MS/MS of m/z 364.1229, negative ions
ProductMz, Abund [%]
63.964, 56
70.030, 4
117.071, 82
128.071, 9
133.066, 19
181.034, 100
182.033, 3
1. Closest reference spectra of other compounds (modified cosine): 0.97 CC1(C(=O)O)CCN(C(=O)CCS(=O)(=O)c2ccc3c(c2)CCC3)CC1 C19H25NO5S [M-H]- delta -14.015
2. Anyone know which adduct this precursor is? [M-H]-
3. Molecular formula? C18H23NO5S
4. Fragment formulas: 181.034 C9H9O2S-, 128.071 C6H10NO2-, 117.071 C9H9-, 70.030 C3H4NO-, 63.964 O2S-
5. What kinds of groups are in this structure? carboxylic acid, amide, sulfone, benzene ring, pyrrolidine
6. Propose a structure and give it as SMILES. CC1(C(=O)O)CCN(C(=O)CCS(=O)(=O)c2ccc3c(c2)CCC3)C1
7. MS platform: Bruker timsTOF Pro 2
8. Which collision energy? 60 eV
9. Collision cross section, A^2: 177.8
